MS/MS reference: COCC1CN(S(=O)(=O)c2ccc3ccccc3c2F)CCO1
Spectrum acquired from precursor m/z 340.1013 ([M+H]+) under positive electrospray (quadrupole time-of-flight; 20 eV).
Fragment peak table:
Large:
252.049 [C12H11FNO2S+]; 282.060 [C13H13FNO3S+]; 340.102 [C16H19FNO4S+]; 308.076 [C15H15FNO3S+]
Medium:
209.008 [C10H6FO2S+]; 98.061 [C5H8NO+]; 145.046 [C10H6F+]
Small:
114.056 [C5H8NO2+]; 130.087 [C6H12NO2+]; 161.041
